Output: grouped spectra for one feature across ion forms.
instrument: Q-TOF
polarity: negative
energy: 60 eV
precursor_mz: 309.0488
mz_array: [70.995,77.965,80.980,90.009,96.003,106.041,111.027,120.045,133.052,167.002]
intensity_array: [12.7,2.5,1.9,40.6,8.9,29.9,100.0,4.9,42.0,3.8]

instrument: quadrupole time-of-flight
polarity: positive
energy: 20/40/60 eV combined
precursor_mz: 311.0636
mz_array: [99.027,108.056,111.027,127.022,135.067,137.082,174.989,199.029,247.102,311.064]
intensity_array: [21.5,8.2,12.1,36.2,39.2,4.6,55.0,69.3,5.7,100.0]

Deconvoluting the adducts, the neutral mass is 310.0561 from 309.0488 as [M-H]-; 310.0563 from 311.0636 as [M+H]+.
{"formula": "C12H14N4O2S2", "fragments": "from the [M+H]+ precursor, 199.029 C6H7N4O2S+, 174.989 C6H7O2S2+, 135.067 C6H7N4+, 111.027 C6H7S+, 99.027 C5H7S+", "smiles": "Cc1cc(S(=O)(=O)Nc2c(C#N)c(C)nn2C)sc1C"}
